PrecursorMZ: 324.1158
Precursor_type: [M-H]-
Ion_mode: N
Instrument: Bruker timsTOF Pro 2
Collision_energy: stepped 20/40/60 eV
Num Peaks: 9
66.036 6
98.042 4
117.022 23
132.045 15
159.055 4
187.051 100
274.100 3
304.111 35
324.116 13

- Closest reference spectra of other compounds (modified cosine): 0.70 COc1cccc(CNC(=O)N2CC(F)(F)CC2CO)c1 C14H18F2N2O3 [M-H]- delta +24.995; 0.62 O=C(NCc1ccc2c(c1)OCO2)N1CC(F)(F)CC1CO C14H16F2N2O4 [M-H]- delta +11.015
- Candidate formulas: C10H18ClF2N7O (+0.4 ppm), C15H17F2N3O3 (-2.2 ppm), C10H20F5N3OS (-5.1 ppm); 45 CHNOPSFCl formulas within 10 ppm
- Chemical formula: C15H17F2N3O3
- Which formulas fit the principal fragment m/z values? 304.111 C15H15FN3O3-; 187.051 C10H7N2O2-; 159.055 C9H7N2O-; 132.045 C8H6NO-; 117.022 C7H3NO-
- Substructures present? alcohol, methoxy, nitrile, urea, benzene ring, pyrrolidine
- Annotated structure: COc1cc(CNC(=O)N2CC(F)(F)CC2CO)ccc1C#N
